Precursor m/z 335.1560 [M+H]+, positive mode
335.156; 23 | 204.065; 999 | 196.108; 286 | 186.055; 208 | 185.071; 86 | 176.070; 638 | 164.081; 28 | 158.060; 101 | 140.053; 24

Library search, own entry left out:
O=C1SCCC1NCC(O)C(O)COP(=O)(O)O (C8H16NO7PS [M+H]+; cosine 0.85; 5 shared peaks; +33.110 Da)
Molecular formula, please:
C18H20F2N2O2
Precursor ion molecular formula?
C18H21F2N2O2+
Which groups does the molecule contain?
amide, benzene ring, pyridine
2D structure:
Cc1c(C(=O)NC2CCC(C(F)F)CC2)[nH]c(=O)c2ccccc12
Which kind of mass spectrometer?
Orbitrap ID-X
Collision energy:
NCE 30
